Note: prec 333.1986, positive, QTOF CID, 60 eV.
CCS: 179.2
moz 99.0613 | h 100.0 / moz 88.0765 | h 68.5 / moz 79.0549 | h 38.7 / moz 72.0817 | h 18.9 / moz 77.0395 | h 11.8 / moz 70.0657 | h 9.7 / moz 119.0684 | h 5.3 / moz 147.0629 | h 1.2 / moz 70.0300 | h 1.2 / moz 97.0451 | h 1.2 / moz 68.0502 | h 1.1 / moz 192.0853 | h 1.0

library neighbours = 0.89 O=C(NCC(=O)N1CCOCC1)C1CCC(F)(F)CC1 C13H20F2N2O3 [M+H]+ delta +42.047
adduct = [M+H]+
formula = C16H26F2N2O3
fragments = 119.0684 C6H9F2+; 99.0613 C6H8F+; 88.0765 C4H10NO+; 72.0817 C4H10N+; 70.0657 C4H8N+
groups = amide; morpholine
smiles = CC(C)C(NC(=O)C1CCC(F)(F)CC1)C(=O)N1CCOCC1
